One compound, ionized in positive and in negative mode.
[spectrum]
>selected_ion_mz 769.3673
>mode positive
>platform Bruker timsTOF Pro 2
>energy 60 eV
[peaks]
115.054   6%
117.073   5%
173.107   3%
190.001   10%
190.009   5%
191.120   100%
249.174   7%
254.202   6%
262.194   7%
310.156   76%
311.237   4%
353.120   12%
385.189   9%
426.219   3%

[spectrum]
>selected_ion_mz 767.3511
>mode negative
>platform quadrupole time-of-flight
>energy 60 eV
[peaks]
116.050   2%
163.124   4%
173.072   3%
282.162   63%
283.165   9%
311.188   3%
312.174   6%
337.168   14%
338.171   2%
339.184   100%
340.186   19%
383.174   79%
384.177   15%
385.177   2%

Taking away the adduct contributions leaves 384.1800 from 769.3673 as [2M+H]+; 384.1792 from 767.3511 as [2M-H]-.
- MolecularFormula: C20H24N4O4
- Can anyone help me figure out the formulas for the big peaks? from the [2M+H]+ precursor, 310.156 C18H20N3O2+, 191.120 C11H15N2O+, 173.107 C11H13N2+
- Structure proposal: Cn1cc(C(=O)Nc2ccc(C(=O)NCC(=O)O)cc2)c(C2CCCCC2)n1
